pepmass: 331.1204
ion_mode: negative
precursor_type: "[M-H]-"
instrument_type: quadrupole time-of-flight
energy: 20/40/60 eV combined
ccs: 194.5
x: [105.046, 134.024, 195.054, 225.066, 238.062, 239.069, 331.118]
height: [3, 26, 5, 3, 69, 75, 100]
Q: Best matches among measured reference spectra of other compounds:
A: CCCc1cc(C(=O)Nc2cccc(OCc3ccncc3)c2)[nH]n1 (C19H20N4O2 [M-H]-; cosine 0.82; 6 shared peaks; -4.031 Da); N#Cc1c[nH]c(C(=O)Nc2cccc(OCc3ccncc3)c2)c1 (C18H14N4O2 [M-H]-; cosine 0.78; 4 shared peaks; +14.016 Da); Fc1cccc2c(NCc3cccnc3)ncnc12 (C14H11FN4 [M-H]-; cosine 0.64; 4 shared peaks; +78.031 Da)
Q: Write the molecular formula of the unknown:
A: C19H16N4O2
Q: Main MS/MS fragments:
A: 239.069 C13H9N3O2-; 238.062 C13H8N3O2-; 134.024 C7H4NO2-
Q: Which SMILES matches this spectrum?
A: Cn1cc(C#N)cc1C(=O)Nc1cccc(OCc2ccncc2)c1
Q: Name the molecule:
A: 4-cyano-1-methyl-N-{3-[(pyridin-4-yl)methoxy]phenyl}-1H-pyrrole-2-carboxamide
